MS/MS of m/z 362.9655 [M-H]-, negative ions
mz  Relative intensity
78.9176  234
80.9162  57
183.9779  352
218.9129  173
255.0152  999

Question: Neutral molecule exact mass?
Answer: 363.9729
Question: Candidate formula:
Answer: C11H13BrN2O5S
Question: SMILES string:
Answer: CNC(=O)CN(C)S(=O)(=O)c1ccc(C(=O)O)c(Br)c1
Question: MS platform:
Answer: Bruker timsTOF Pro 2
Question: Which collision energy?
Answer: 20 eV
Question: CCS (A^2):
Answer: 183.5
